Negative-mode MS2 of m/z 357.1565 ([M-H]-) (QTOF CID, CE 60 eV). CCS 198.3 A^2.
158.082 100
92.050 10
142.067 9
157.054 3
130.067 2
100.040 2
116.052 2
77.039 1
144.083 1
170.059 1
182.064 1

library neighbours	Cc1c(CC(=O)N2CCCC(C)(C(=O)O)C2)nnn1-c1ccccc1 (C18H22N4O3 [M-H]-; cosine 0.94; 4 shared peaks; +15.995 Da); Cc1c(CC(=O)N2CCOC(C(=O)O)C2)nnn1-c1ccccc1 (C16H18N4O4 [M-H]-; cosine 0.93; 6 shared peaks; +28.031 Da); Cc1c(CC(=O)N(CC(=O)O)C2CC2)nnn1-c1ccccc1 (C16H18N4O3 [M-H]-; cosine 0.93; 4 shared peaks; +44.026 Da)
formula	C18H22N4O4
fragments	158.082 C7H12NO3-; 92.050 C6H6N-
smiles	c1ccc(-n2nnc(CC(=O)N(CC(=O)O)C3CCOCC3)c2C)cc1
